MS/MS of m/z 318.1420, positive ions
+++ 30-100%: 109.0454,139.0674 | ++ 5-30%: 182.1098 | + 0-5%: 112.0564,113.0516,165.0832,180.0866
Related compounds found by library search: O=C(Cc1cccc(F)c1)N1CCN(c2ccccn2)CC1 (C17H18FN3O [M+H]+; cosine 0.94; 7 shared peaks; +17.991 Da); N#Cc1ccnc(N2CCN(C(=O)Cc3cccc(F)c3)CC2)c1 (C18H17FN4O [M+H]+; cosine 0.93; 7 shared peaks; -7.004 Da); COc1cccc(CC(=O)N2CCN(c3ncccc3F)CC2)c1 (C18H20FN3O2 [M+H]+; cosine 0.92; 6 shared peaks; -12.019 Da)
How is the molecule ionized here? [M+H]+
Which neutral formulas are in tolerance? C17H17F2N3O (+2.4 ppm), C7H15F4N9O (+3.6 ppm), C13H23ClF3NO2 (-7.0 ppm), C12H20FN5O2S (+8.0 ppm); 38 CHNOPSFCl formulas within 10 ppm
Neutral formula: C17H17F2N3O
Which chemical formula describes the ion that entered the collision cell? C17H18F2N3O+
Unsaturation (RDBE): 10
Annotated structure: O=C(Cc1ccccc1F)N1CCN(c2ncccc2F)CC1
Which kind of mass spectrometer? Bruker timsTOF Pro 2
Which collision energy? 40 eV
Collision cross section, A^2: 159.2
